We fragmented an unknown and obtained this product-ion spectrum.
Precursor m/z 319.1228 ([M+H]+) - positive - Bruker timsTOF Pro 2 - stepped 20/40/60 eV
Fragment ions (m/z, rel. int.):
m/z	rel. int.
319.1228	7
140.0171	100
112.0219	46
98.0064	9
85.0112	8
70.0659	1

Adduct [M+H]+ -> M = 319.1228 - 1.0073 = 318.1155 Da
Within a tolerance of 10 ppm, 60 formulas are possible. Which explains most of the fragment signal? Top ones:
C9H17F3N4O5 +1.3 ppm, 100%
C15H18N4O2S +1.5 ppm, 100%
C10H19ClN8S +4.2 ppm, 100%
C12H16F2N4O4 +4.9 ppm, 100%
No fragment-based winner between C15H18N4O2S and C9H17F3N4O5; C15H18N4O2S is assigned (+1.5 ppm, RDBE 9).
Product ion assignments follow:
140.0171 C6H6NOS+, loss of C9H13N3O
112.0219 C5H6NS+, loss of C10H13N3O2
98.0064 C4H4NS+, loss of C11H15N3O2
Which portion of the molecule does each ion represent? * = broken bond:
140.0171 *C(=O)CCc1cscn1
112.0219 *CCc1cscn1
98.0064 *Cc1cscn1
Identification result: 1-[2-(5-cyclopropyl-1,2,4-oxadiazol-3-yl)pyrrolidin-1-yl]-3-(1,3-thiazol-4-yl)propan-1-one (C15H18N4O2S) with SMILES N1(C(=O)CCc2cscn2)CCCC1c1noc(C2CC2)n1.
